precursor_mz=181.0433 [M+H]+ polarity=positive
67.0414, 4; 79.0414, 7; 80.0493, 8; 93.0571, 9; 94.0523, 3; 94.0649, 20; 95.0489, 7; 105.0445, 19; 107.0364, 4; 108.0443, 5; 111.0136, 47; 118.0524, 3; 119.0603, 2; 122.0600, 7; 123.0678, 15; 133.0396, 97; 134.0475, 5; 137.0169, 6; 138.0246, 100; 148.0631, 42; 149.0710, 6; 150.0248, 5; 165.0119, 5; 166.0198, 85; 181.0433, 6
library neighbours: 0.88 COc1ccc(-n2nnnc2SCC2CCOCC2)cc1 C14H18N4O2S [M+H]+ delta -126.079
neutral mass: 180.0357
candidate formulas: C8H8N2OS (+1.6 ppm), C7H10ClFO2 (+3.8 ppm), C5H9FN2O2S (-4.7 ppm), C6H10FO3P (+4.8 ppm)
formula: C8H8N2OS
neutral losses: CH3 (a methyl radical) to 166.0198
class: Organoheterocyclic compounds / Benzimidazoles
smiles: COc1ccc2[nH]c(=S)[nH]c2c1
instrument: Orbitrap ID-X
collision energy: NCE 60
